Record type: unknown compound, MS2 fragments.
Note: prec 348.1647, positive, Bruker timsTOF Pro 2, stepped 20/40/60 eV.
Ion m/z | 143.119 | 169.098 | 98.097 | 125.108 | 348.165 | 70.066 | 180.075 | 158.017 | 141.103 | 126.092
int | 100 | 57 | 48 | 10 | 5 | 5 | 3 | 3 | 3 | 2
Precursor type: [M+H]+
Uncharged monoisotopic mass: 347.1569
Formula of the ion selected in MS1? C14H21F3N5O2+
Dominant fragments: 180.075 C6H9F3N3+, 169.098 C8H13N2O2+, 143.119 C7H15N2O+, 125.108 C7H13N2+, 98.097 C6H12N+, 70.066 C4H8N+
Identify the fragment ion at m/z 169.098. C8H13N2O2+
m/z 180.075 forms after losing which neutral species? C8H12N2O2
Best-fit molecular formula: C14H20F3N5O2
rdbe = 6
Substructures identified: lactam, urea, pyrazole, trifluoromethyl
Structure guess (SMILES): CCN1CCCC(NC(=O)Nc2cnn(CC)c2C(F)(F)F)C1=O
Library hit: 1-(1-ethyl-2-oxopiperidin-3-yl)-3-[1-ethyl-5-(trifluoromethyl)-1H-pyrazol-4-yl]urea
